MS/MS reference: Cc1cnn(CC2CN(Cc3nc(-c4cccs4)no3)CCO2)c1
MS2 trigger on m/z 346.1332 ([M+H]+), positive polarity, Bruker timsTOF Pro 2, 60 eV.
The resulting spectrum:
+++, above 30% of base peak: m/z 139.087 [C7H11N2O+] / 121.077 [C7H9N2+] / 112.076 [C6H10NO+]
++, 5-30%: m/z 151.087 [C8H11N2O+] / 137.071 [C7H9N2O+] / 137.017 [C6H5N2S+] / 123.092 [C7H11N2+] / 109.076 [C6H9N2+] / 95.061 [C5H7N2+] / 94.066 [C6H8N+] / 84.081 [C5H10N+] / 83.061 [C4H7N2+] / 82.066 [C5H8N+] / 80.050 [C5H6N+]
+, below 5%: m/z 194.129 [C10H16N3O+] / 81.058 [C5H7N+]
CCS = 177.6
